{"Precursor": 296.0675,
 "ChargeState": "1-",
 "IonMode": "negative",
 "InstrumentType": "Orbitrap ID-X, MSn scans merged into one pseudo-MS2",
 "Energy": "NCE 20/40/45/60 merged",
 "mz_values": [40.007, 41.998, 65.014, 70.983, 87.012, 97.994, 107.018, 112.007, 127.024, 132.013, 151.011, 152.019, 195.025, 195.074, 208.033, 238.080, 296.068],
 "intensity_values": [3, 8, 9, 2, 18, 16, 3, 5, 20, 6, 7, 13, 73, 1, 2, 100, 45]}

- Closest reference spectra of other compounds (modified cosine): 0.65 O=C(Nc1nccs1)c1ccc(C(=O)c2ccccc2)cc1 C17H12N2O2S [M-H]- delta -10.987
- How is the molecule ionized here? [M-H]-
- Enter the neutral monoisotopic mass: 297.0747
- Candidate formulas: C13H13F2N3OS (+0.1 ppm), C5H15ClF3N7S (-0.8 ppm), C10H12ClN7O2 (+2.3 ppm), C8H17ClN5O3P (-3.3 ppm); 22 CHNOPSFCl formulas within 5 ppm
- Which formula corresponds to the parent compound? C13H13F2N3OS
- Annotate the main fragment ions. 152.019 C7H2F2N2-, 151.011 C7HF2N2-, 127.024 C6H3F2N-, 107.018 C6H2FN-, 97.994 C3H2N2S-, 41.998 CNO-
- Characteristic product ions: 41.998 = cyanate
- Which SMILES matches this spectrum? CCCNc1c(F)cc(C(=O)Nc2nccs2)cc1F
